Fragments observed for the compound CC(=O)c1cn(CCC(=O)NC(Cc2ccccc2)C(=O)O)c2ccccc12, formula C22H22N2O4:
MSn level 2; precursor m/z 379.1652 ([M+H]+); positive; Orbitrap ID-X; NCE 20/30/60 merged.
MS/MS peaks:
#质荷比	相对强度	归属
43.0177	46	C2H3O+
103.0540	33	C8H7+
120.0807	335	C8H10N+
130.0651	1000	C9H8N+
166.0864	143	C9H12NO2+
172.0759	454	C11H10NO+
214.0864	60	C13H12NO2+
291.1493	428	C19H19N2O+
333.1596	44	C21H21N2O2+
337.1546	356	C20H21N2O3+
362.1605	22
379.1650	64	C22H23N2O4+
